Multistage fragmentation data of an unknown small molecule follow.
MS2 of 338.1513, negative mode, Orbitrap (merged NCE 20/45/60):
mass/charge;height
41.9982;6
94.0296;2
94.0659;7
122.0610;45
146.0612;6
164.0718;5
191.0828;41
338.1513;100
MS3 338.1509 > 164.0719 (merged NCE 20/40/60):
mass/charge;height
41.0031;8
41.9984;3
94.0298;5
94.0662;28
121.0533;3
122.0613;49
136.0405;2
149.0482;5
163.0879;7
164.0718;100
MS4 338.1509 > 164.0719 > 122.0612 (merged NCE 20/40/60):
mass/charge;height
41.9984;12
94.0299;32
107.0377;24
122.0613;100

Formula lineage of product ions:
C19H20N3O3- -(C10H10N2O)-> C9H10NO2- -(C2H2O)-> C7H8NO-
{"adduct": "[M-H]-", "formula": "C19H21N3O3", "smiles": "CCc1cc(C(=O)N2CCN(C(=O)c3ccccc3)CC2)cc(=O)[nH]1"}
